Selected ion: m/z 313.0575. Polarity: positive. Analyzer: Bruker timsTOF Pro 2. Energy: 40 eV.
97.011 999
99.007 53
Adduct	[M+H]+
Neutral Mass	312.0499
Candidate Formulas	C8H13ClF4N2O4 (+0.7 ppm), C14H14ClFN2OS (+0.9 ppm), C13H9N6O2P (-7.2 ppm), C10H18FN2O2PS2 (-9.3 ppm), C19H14Cl2 (+9.5 ppm); 77 CHNOPSFCl formulas within 10 ppm
Formula	C14H14ClFN2OS
Fragments	97.011 C5H5S+
Smiles	CN(CC(=O)Nc1ccc(F)cc1Cl)Cc1cccs1
